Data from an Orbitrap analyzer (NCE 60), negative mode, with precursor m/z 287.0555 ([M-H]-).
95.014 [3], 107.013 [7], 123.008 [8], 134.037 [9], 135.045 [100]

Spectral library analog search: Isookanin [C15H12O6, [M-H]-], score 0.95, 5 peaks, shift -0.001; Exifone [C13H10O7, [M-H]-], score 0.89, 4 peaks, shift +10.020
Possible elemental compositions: C15H12O6 (-2.1 ppm), C9H21O4PS2 (+3.1 ppm), C7H14ClFN4O5 (-3.1 ppm), C11H9ClN8 (-3.8 ppm), C8H12N6O4S (-4.5 ppm); 26 CHNOPSFCl formulas within 5 ppm
Formula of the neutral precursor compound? C15H12O6
Identify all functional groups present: ketone; phenol; benzene ring
Suggested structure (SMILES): O=C(C=Cc1ccc(O)c(O)c1)c1ccc(O)c(O)c1O
Compound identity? Okanin
